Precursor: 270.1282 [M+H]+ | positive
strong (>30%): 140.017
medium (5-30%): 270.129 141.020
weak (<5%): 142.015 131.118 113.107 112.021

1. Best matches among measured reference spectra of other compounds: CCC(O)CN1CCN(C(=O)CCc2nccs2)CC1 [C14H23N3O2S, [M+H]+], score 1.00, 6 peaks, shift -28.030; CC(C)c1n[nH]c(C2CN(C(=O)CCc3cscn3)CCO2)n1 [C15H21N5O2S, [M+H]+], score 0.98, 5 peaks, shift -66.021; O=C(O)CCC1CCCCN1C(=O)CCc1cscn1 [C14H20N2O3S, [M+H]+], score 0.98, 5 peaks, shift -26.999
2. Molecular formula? C12H19N3O2S
3. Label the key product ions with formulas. 140.017 C6H6NOS+; 131.118 C6H15N2O+; 113.107 C6H13N2+
4. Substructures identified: amide; alcohol; tertiary amine; piperazine; thiazole
5. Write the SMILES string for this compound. c1cnc(CCC(=O)N2CCN(CCO)CC2)s1
6. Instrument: Bruker timsTOF Pro 2
7. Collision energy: 20 eV
8. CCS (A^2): 163.1
